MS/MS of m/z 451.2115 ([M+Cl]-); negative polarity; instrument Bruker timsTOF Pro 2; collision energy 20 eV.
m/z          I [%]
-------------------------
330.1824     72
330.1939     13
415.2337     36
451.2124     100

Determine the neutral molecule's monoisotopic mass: 416.2424. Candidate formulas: C22H32N4O4 (-0.6 ppm), C19H39ClF2N2OS (-4.5 ppm), C22H33ClN6 (-8.2 ppm); 71 CHNOPSFCl formulas within 10 ppm. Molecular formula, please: C22H32N4O4. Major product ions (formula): 415.2337 C22H31N4O4-; 330.1824 C18H24N3O3-. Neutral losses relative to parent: ClH (hydrogen chloride) to 415.2337. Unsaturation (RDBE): 9. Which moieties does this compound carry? amide; urea; benzene ring; piperidine; pyrrolidine. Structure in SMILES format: C1CCN(C(=O)COc2cccc(NC(=O)C3CCCN(C(=O)NC(C)C)C3)c2)C1. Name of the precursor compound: N3-{3-[2-oxo-2-(pyrrolidin-1-yl)ethoxy]phenyl}-N1-(propan-2-yl)piperidine-1,3-dicarboxamide.
